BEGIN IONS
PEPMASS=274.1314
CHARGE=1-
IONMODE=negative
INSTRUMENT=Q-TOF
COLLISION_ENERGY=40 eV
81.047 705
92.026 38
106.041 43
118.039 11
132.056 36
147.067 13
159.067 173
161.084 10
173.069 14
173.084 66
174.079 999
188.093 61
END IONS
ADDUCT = [M-H]-
FORMULA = C13H17N5O2
FRAGMENTS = 188.093 C9H10N5-; 174.079 C8H8N5-; 173.084 C9H9N4-; 159.067 C8H7N4-; 132.056 C7H6N3-; 106.041 C5H4N3-; 92.026 C4H2N3-; 81.047 C4H5N2-
GROUPS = alcohol; imidazole
SMILES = Cc1nccn1-c1cncc(NCC2(O)CCOC2)n1
NAME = 3-({[6-(2-methyl-1H-imidazol-1-yl)pyrazin-2-yl]amino}methyl)oxolan-3-ol
